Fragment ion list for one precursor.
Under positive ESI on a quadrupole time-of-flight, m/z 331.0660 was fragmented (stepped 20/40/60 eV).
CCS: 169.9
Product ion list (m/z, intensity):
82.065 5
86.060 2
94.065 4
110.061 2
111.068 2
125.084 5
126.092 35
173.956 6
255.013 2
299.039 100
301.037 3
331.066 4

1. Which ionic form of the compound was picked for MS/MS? [M+H]+
2. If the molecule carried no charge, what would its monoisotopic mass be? 330.0579
3. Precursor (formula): C13H20BrN2O3+
4. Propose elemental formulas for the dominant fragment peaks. 299.039 C12H16BrN2O2+; 173.956 C5H5BrNO+; 126.092 C7H12NO+; 125.084 C7H11NO+; 82.065 C5H8N+
5. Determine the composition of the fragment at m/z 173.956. C5H5BrNO+
6. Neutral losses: CH4O (methanol) to 299.039
7. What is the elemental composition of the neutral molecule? C13H19BrN2O3
8. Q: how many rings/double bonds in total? 5
9. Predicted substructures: methoxy; tertiary amine; pyridine; pyrrolidine; aryl bromide
10. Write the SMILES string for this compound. COC(CN1CCC(Oc2cncc(Br)c2)C1)OC
11. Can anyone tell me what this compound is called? 3-bromo-5-{[1-(2,2-dimethoxyethyl)pyrrolidin-3-yl]oxy}pyridine
